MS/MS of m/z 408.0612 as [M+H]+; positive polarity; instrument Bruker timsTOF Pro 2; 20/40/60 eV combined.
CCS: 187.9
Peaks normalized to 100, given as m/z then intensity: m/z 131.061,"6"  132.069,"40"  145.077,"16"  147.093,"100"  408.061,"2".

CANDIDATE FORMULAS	C18H18ClN3O2S2 (+2.5 ppm), C17H15Cl2N5O3 (-3.1 ppm), C14H15ClF5NO5 (-4.8 ppm); 230 CHNOPSFCl formulas within 10 ppm
FORMULA	C18H18ClN3O2S2
SMILES	Cc1ccnc(C(NS(=O)(=O)c2c(C)sc3ccc(Cl)cc23)C2CC2)n1
NAME	5-chloro-N-[cyclopropyl(4-methylpyrimidin-2-yl)methyl]-2-methyl-1-benzothiophene-3-sulfonamide
